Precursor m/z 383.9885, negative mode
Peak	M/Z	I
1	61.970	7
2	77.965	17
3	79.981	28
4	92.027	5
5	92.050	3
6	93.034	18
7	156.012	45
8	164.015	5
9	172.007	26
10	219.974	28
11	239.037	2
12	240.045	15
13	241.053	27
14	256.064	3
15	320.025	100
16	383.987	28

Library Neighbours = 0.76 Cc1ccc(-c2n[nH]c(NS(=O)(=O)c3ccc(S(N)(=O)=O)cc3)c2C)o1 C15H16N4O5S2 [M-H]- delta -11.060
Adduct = [M-H]-
Neutral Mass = 384.9958
Formula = C14H12ClN3O4S2
Fragments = 156.012 C6H6NO2S-; 79.981 H2NO2S-; 77.965 NO2S-
Class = Benzene and substituted derivatives / Sulfanilides
Smiles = NS(=O)(=O)c1ccc(S(=O)(=O)Nc2cccc3c(Cl)c[nH]c23)cc1
Name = Indisulam
Instrument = Orbitrap ID-X, MSn scans merged into one pseudo-MS2
Collision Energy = stepped or merged NCE 20/30/40/60
